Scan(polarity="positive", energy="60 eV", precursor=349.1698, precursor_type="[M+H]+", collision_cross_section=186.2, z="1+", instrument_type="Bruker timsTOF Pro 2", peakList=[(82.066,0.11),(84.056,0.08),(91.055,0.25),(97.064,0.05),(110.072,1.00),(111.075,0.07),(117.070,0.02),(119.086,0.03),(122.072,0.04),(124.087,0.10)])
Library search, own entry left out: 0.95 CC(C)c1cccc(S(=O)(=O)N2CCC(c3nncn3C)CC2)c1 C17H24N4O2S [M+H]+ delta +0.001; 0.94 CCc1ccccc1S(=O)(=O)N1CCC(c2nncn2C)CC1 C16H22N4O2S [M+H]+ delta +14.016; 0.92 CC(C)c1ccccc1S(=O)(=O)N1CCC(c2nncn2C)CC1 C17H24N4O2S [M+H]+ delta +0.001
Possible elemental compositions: C9H26ClFN8OS (+0.7 ppm), C17H24N4O2S (+1.5 ppm), C10H27ClFN6O2P (+5.6 ppm), C14H28N4O2S2 (-8.2 ppm), C21H26ClFO (-8.9 ppm); 57 CHNOPSFCl formulas within 10 ppm
What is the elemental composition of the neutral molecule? C17H24N4O2S
Fragment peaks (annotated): 124.087 C6H10N3+, 122.072 C6H8N3+, 110.072 C5H8N3+, 91.055 C7H7+, 84.056 C3H6N3+, 82.066 C5H8N+
Functional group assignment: sulfonamide; benzene ring; piperidine
Output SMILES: CCCc1ccc(S(=O)(=O)N2CCC(c3nncn3C)CC2)cc1
